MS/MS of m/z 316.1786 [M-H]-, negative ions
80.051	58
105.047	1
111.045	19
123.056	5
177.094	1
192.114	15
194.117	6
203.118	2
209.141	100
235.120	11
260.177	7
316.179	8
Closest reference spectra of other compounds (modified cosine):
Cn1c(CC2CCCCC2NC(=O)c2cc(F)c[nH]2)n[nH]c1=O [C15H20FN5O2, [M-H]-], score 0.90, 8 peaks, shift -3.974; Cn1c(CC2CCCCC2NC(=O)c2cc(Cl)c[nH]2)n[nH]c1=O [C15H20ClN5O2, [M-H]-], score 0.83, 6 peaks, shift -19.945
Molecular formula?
C16H23N5O2
What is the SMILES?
Cc1cc[nH]c1C(=O)NC1CCCCC1Cc1n[nH]c(=O)n1C
Instrument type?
Bruker timsTOF Pro 2
Energy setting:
40 eV
CCS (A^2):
179.9
